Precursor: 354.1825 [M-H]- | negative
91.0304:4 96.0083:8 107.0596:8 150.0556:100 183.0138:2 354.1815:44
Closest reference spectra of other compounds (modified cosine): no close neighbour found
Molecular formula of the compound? C20H25N3O3
Main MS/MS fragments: 150.0556 C8H8NO2-; 107.0596 C6H7N2-; 96.0083 C4H2NO2-; 91.0304 C5H3N2-
Substructure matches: amide, imide, pyridine
Tentative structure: Cc1cccc(NC(=O)C(CC(C)C)N2C(=O)C3CC=CCC3C2=O)n1
Instrument: Bruker timsTOF Pro 2
Which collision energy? 20/40/60 eV combined
Collision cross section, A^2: 186.4
